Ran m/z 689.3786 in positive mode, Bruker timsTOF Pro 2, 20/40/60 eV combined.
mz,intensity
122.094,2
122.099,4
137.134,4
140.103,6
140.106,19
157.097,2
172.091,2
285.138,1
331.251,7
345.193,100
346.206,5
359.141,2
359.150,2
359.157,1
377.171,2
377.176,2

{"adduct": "[2M+H]+", "neutral_mass": "344.1848", "formula": "C18H24N4O3", "groups": "amide, secondary amine, benzene ring, piperidine", "smiles": "Cc1noc(COc2ccc(NC(=O)CCC3CCNCC3)cc2)n1"}
